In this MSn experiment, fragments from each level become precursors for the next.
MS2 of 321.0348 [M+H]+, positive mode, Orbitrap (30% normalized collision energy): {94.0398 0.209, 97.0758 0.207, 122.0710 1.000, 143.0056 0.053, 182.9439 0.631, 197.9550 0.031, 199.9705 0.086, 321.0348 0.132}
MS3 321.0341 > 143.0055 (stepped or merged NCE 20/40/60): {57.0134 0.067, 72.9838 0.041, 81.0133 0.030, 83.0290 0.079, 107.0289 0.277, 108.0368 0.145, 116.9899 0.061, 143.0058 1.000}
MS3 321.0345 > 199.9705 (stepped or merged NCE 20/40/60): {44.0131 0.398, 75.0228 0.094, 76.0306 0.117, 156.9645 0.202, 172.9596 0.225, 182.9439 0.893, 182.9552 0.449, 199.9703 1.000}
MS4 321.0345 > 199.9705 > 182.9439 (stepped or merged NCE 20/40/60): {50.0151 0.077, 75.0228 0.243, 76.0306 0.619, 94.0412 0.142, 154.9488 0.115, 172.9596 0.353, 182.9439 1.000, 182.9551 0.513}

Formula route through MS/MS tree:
C13H14BrN4O+ -(C6H7N3)-> C7H7BrNO+ -(H3N)-> C7H4BrO+
- Which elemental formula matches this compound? C13H13BrN4O
- Report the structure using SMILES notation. CCn1cc(C=NNC(=O)c2ccc(Br)cc2)cn1
